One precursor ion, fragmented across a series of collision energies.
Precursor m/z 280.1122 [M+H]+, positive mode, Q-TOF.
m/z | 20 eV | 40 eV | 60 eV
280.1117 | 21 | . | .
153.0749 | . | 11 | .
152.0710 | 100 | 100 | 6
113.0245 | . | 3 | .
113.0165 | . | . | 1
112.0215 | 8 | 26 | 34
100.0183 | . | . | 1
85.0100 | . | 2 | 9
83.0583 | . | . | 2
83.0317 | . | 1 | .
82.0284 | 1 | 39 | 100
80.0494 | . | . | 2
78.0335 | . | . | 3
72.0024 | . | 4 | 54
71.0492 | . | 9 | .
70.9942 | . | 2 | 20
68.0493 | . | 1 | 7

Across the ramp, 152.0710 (C8H10NO2+) is the base peak at the low end and 82.0284 (C4H4NO+) at the high end.
Exercise: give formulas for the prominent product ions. 152.0710 C8H10NO2+; 112.0215 C5H6NS+; 82.0284 C4H4NO+
What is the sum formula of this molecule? C13H17N3O2S
Enter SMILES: Cc1csc(CNC(=O)c2c(C)noc2C(C)C)n1
